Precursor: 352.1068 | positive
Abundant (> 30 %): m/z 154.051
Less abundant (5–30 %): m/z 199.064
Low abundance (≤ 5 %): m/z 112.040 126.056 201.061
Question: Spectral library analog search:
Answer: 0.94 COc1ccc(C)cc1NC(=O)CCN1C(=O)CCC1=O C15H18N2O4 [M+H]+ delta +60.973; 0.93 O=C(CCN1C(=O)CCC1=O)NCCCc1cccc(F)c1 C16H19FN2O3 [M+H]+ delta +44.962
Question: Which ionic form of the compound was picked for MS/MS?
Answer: [M+H]+
Question: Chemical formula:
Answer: C16H18ClN3O4
Question: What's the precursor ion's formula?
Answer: C16H19ClN3O4+
Question: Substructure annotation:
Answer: amide; imide; benzene ring; aryl chloride
Question: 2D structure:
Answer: CCC(=O)Nc1ccc(Cl)c(NC(=O)CCN2C(=O)CCC2=O)c1
Question: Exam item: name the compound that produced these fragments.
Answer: N-(2-chloro-5-propanamidophenyl)-3-(2,5-dioxopyrrolidin-1-yl)propanamide
Question: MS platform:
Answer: Bruker timsTOF Pro 2
Question: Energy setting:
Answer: 20 eV
Question: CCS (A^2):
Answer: 182.6
